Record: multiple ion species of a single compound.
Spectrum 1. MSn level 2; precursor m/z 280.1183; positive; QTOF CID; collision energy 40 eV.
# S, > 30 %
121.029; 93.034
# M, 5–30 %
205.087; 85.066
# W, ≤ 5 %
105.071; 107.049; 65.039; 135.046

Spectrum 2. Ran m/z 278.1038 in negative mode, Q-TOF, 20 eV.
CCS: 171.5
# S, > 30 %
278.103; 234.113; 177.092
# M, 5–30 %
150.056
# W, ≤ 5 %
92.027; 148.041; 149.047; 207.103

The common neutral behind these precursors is 279.1110 from 280.1183 as [M+H]+; 279.1111 from 278.1038 as [M-H]-.
Elemental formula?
C14H17NO5
Annotate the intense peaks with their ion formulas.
from the [M-H]- precursor, 234.113 C13H16NO3-; 177.092 C11H13O2-; 150.056 C8H8NO2-; 92.027 C6H4O-
Translate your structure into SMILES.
c1(C(=O)NCC(=O)O)cccc(OCC2CCCO2)c1
